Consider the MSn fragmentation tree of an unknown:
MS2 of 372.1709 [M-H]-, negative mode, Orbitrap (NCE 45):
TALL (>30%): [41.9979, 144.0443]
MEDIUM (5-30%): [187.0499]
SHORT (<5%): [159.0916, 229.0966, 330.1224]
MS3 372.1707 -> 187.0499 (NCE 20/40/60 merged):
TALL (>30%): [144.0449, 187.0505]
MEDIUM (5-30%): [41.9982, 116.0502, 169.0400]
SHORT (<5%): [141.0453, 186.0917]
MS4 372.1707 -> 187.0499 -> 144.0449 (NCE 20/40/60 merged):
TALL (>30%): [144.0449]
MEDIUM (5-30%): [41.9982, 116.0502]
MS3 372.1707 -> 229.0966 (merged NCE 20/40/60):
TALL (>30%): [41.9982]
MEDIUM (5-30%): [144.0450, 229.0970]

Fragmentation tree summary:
C23H22N3O2- -(C13H15N)-> C10H7N2O2- -(CHNO)-> C9H6NO-
C23H22N3O2- -(C10H9N)-> C13H13N2O2-
- Formula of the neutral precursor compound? C23H23N3O2
- Compound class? Isoquinolines and derivatives / Isoquinolones and derivatives
- Compound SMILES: O=C(NCCc1c[nH]c2ccccc12)c1cn(C(C)C)c(=O)c2ccccc12
